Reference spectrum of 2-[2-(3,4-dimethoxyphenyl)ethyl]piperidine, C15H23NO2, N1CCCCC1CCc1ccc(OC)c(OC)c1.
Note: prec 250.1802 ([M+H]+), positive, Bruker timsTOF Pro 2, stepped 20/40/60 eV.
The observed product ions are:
{"msms": [[77.0391, 8], [79.0547, 6], [90.0471, 6], [91.0549, 10], [103.0550, 4], [105.0343, 6], [106.0417, 5], [107.0500, 35], [135.0451, 9], [136.0522, 5], [146.0734, 6], [151.0762, 93], [177.0916, 10], [191.1070, 7], [233.1541, 5], [250.1807, 100]]}
Ion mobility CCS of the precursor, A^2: 158.5
